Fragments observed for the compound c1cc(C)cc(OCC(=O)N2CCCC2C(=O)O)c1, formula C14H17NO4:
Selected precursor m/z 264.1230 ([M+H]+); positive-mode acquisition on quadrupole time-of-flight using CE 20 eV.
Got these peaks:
190.1236[100.0] <C12H16NO+>, 218.1186[77.9] <C13H16NO2+>, 121.0657[55.4] <C8H9O+>, 264.1239[26.0] <C14H18NO4+>, 128.0714[16.6] <C6H10NO2+>, 70.0669[6.1] <C4H8N+>, 91.0555[5.8] <C7H7+>, 156.0661[3.7] <C7H10NO3+>, 100.0766[3.4] <C5H10NO+>
Collision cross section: 163.1
